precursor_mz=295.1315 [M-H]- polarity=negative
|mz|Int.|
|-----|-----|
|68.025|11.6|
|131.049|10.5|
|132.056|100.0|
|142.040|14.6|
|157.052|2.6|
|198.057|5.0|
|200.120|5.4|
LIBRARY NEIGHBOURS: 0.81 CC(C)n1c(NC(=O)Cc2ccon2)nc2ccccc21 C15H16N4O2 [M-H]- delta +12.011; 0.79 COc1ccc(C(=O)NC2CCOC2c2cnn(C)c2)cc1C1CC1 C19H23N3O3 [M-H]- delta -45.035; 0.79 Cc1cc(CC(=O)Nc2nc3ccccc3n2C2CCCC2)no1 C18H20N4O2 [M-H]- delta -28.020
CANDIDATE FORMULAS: C15H16N6O (+0.7 ppm), C12H25FN2OS2 (-1.5 ppm), C14H21ClN4O (-5.4 ppm); 30 CHNOPSFCl formulas within 10 ppm
FORMULA: C15H16N6O
SMILES: O=C(Nc1nc2ccccc2n1C1CCCC1)c1c[nH]nn1
INSTRUMENT: Bruker timsTOF Pro 2
COLLISION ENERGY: 40 eV
CCS: 174.9
